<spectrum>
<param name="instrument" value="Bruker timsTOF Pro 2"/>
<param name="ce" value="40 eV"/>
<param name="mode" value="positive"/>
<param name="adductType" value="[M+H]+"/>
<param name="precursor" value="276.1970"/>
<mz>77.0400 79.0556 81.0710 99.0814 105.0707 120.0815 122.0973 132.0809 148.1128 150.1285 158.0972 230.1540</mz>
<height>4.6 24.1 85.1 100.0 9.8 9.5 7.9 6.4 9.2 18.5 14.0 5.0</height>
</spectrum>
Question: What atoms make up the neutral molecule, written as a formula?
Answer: C17H25NO2
Question: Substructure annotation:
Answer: amide; benzene ring
Question: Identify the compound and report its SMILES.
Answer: CCc1cccc(CC)c1NC(=O)C1CC(C)CCO1
Question: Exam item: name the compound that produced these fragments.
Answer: (2S,4S)-N-(2,6-diethylphenyl)-4-methyloxane-2-carboxamide
